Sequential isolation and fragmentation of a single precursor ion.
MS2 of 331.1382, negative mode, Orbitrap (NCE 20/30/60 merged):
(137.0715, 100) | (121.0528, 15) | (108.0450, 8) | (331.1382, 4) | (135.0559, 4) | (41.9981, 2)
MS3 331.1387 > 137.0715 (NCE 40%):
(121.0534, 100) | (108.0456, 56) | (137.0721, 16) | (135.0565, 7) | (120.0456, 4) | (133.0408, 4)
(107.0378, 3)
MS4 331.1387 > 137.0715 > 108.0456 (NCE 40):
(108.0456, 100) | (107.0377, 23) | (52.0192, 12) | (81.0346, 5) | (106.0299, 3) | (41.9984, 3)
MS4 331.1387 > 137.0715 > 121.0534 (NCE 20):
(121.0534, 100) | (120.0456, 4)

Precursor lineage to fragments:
C14H18F3N4O2- -(C7H9F3N2O)-> C7H9N2O- -(CH3N)-> C6H6NO-
C14H18F3N4O2- -(C7H9F3N2O)-> C7H9N2O- -(H2N)-> C7H7NO-
{"adduct": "[M-H]-", "formula": "C14H19F3N4O2", "smiles": "Cc1c[nH]c(=O)c(CNC(=O)NC2CCN(CC(F)(F)F)C2)c1"}
